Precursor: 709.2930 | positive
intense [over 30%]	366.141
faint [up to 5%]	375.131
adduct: [2M+Na]+
neutral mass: 343.1508
formula: C16H20F3N3O2
rdbe: 7
instrument: Bruker timsTOF Pro 2
collision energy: 40 eV
ccs: 260.2
